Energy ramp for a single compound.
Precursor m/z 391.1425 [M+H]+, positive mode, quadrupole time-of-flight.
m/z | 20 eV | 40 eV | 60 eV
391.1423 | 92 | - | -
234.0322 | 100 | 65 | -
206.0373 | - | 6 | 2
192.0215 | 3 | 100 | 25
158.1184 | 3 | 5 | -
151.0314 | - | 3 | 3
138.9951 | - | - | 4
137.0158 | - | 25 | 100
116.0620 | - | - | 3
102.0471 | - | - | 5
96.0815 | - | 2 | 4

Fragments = 234.0322 C12H9ClNO2+, 192.0215 C10H7ClNO+
Formula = C20H23ClN2O4
Smiles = O=C(O)CCC1CCCN(C(=O)CCc2ncc(-c3ccc(Cl)cc3)o2)C1
